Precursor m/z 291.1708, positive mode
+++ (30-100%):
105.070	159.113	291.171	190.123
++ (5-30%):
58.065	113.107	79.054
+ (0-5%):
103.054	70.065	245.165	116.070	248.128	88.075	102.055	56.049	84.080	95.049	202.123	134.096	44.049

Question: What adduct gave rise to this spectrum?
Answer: [M+H]+
Question: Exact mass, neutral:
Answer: 290.1630
Question: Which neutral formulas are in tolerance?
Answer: C16H22N2O3 (+1.7 ppm), C13H23FN2O4 (-2.3 ppm), C14H27O4P (-4.0 ppm), C11H23ClN6O (+4.6 ppm); 7 CHNOPSFCl formulas within 5 ppm
Question: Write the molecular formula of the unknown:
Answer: C16H22N2O3
Question: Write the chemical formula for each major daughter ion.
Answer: 190.123 C12H16NO+, 159.113 C7H15N2O2+, 113.107 C6H13N2+, 105.070 C8H9+, 58.065 C3H8N+
Question: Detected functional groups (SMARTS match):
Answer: carboxylic acid; amide; tertiary amine; benzene ring
Question: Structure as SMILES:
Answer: CC(C(=O)N1CCCN(CC(=O)O)CC1)c1ccccc1
Question: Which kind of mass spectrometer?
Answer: Orbitrap ID-X
Question: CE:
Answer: NCE 20/30/60 merged
